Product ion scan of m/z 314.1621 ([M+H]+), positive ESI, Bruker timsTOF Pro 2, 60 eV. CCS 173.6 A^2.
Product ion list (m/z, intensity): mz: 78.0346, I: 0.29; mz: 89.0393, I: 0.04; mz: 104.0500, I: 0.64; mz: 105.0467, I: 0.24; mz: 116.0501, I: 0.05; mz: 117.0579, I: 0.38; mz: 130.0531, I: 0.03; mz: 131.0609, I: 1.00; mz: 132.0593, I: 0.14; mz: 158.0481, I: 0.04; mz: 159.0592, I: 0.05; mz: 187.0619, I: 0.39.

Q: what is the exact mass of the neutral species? 313.1539. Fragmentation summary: 187.0619 C9H7N4O+; 131.0609 C8H7N2+; 117.0579 C8H7N+; 116.0501 C8H6N+; 105.0467 C6H5N2+; 104.0500 C7H6N+; 78.0346 C5H4N+. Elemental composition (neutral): C16H19N5O2. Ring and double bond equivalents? 10. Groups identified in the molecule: amide; pyridine; pyrazole. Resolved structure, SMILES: C=C(C)CN(CC)C(=O)C(=O)Nc1c[nH]nc1-c1ccccn1.
